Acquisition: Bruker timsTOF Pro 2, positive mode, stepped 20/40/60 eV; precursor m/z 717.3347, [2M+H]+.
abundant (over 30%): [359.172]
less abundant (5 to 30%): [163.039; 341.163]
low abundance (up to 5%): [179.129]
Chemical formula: C18H22N4O4
Deduced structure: O1CCOc2c1cccc2C(=O)N1CCCC(O)(Cc2nncn2C)C1
